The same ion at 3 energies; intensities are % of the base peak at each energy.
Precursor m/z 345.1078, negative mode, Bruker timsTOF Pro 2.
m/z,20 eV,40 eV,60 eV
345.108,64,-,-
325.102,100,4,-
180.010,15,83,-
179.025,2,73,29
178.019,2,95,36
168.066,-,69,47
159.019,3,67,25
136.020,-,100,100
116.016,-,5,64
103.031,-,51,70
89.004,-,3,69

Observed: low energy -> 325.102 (C15H15F2N2O4-) base peak; high energy -> 136.020 (C7H3FNO-) base peak.
{"adduct": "[M-H]-", "fragments": "325.102 C15H15F2N2O4-; 178.019 C8H3FN2O2-; 168.066 C8H10NO3-; 136.020 C7H3FNO-", "formula": "C15H17F3N2O4", "smiles": "O=C(NC1CCC(C(=O)O)CC1)c1ncccc1OCC(F)(F)F"}
